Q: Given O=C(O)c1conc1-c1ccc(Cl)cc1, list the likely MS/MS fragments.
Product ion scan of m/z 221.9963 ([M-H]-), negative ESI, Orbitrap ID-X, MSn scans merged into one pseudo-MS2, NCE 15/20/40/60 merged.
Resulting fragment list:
  41.0029 ... 1.00
  68.0137 ... 0.95 <C3H2NO->
  50.0032 ... 0.22 <C3N->
  84.9926 ... 0.15
  126.9953 ... 0.11
  142.0294 ... 0.07 <C9H4NO->
  178.0059 ... 0.06 <C9H5ClNO->
  221.9955 ... 0.05 <C10H5ClNO3->
  114.0346 ... 0.02 <C8H4N->
